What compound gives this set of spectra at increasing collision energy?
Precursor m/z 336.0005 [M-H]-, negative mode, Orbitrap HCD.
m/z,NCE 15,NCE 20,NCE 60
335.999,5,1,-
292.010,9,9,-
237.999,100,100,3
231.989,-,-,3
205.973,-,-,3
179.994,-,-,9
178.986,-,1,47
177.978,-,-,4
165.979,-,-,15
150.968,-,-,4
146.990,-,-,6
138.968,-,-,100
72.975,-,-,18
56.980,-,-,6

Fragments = 237.999 C10H8NO2S2-
Formula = C14H11NO5S2
Smiles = COC(=O)c1sc(-c2cccs2)cc1NC(=O)C=CC(=O)O
